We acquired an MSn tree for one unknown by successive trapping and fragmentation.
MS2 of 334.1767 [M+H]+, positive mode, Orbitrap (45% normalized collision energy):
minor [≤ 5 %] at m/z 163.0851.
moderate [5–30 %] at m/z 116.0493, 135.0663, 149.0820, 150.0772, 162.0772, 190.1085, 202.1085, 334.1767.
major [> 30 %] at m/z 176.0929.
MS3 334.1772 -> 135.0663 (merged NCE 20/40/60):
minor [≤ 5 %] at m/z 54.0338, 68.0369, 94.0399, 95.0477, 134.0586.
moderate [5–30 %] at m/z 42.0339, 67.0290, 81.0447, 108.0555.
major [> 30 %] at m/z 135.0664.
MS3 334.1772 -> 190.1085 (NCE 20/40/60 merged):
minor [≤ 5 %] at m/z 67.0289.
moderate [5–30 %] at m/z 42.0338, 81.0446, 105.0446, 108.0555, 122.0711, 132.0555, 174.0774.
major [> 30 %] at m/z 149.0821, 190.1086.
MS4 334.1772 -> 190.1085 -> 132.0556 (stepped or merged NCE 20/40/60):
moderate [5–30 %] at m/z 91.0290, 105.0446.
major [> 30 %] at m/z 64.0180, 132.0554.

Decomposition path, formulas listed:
C18H20N7+ -(C12H13N3)-> C6H7N4+
C18H20N7+ -(C9H8N2)-> C9H12N5+ -(C2H6N2)-> C7H6N3+
Formula: C18H19N7
Name: 4-{[4-(7-methyl-7H-purin-6-yl)piperazin-1-yl]methyl}benzonitrile
Smiles: C(c1ccc(C#N)cc1)N1CCN(c2ncnc3ncn(C)c23)CC1
